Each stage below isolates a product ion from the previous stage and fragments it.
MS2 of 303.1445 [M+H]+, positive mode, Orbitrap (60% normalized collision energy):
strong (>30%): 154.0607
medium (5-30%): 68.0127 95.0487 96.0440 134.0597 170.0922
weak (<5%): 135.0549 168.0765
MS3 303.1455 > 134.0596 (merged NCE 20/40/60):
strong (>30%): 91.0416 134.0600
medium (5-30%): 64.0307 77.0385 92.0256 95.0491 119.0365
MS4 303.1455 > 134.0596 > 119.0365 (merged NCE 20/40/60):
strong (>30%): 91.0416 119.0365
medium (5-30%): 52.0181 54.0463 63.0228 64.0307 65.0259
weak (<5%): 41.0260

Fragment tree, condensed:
C15H19N4O3+ -(C7H11N3O2)-> C8H8NO+ -(CH3)-> C7H5NO+
Molecular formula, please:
C15H18N4O3
Give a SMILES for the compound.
CCN(N=Cc1ccc(OC)cc1)c1cc(=O)n(C)c(=O)[nH]1
